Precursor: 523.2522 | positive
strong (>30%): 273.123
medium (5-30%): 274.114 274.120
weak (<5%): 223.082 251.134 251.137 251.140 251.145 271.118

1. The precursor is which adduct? [2M+Na]+
2. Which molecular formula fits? C13H18N2O3
3. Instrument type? Bruker timsTOF Pro 2
4. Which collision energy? 20 eV
5. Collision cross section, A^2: 221.9
